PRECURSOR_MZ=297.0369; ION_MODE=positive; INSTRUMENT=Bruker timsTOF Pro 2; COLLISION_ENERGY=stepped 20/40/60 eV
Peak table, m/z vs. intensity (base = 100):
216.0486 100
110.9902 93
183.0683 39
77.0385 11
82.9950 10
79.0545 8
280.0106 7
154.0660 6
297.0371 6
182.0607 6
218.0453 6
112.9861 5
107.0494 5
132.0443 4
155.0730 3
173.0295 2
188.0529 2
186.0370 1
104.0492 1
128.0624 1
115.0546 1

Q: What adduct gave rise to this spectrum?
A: [M+H]+
Q: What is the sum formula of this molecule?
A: C12H12N2O3S2
Q: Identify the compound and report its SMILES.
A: Cc1ccc(NC(=O)c2ccsc2)cc1S(N)(=O)=O
Q: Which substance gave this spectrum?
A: N-(4-methyl-3-sulfamoylphenyl)thiophene-3-carboxamide
